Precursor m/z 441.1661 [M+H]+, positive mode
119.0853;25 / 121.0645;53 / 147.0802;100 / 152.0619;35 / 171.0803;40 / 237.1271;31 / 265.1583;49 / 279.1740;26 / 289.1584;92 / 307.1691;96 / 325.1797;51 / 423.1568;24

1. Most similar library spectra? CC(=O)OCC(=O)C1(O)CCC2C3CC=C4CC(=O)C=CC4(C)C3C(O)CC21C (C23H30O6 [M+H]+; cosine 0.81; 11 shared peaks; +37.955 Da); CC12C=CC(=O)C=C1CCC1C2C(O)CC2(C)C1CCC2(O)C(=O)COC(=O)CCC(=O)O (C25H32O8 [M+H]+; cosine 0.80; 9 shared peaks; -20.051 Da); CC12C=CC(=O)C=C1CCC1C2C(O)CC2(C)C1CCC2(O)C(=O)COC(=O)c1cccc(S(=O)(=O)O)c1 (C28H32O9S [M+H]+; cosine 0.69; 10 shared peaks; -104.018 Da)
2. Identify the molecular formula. C21H29O8P
3. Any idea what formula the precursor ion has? C21H30O8P+
4. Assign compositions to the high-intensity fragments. 325.1797 C21H25O3+, 307.1691 C21H23O2+, 289.1584 C21H21O+, 265.1583 C19H21O+, 171.0803 C12H11O+, 152.0619 C12H8+, 147.0802 C10H11O+, 121.0645 C8H9O+
5. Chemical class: Lipids and lipid-like molecules > Steroids and steroid derivatives > Pregnane steroids
6. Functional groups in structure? ketone; alcohol; phosphate; steroid-type tetracycle
7. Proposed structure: CC12C=CC(=O)C=C1CCC1C2C(O)CC2(C)C1CCC2(O)C(=O)COP(=O)(O)O
8. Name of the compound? Prednisolone phosphate
9. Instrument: Orbitrap ID-X, MSn scans merged into one pseudo-MS2
10. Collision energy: stepped or merged NCE 15/20/40/60
